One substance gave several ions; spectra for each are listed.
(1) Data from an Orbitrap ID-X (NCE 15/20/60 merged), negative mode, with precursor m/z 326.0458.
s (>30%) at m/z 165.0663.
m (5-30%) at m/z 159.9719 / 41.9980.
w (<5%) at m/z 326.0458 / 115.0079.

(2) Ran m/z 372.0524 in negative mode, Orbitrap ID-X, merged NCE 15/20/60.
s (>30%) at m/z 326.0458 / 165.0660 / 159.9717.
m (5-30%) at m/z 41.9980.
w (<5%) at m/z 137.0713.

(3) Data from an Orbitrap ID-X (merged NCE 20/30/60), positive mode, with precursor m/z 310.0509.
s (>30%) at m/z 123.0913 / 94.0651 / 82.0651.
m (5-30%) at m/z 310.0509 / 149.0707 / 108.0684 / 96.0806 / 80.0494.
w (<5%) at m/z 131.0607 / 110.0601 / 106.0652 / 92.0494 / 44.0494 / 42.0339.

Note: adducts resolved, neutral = 327.0531 from 326.0458 as [M-H]-, 327.0542 from 372.0524 as [M+HCOO]-, 327.0542 from 310.0509 as [M+H-H2O]+.
Which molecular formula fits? C14H15Cl2N3O2. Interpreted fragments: from the [M+H-H2O]+ precursor, 149.0707 C8H9N2O+; 123.0913 C7H11N2+; 94.0651 C6H8N+; 82.0651 C5H8N+; 80.0494 C5H6N+. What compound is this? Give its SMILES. Cn1cccc1C(O)CNC(=O)Nc1ccc(Cl)c(Cl)c1.
